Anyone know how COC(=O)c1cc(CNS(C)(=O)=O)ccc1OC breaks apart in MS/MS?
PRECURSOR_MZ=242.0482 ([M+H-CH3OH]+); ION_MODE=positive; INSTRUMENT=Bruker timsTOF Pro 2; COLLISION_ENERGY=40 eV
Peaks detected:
77.0387:18.1 = C6H5+
79.0549:15.8 = C6H7+
89.0388:23.5 = C7H5+
90.0470:7.9 = C7H6+
91.0414:2.9
91.0554:3.4 = C7H7+
92.0257:3.4
104.0492:20.7 = C7H6N+
105.0336:9.2 = C7H5O+
105.0576:21.4 = C7H7N+
106.0657:49.2 = C7H8N+
107.0506:3.1 = C7H7O+
118.0277:7.9
119.0356:6.0
134.0605:100.0 = C8H8NO+
162.0579:8.2
Collision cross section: 155.2
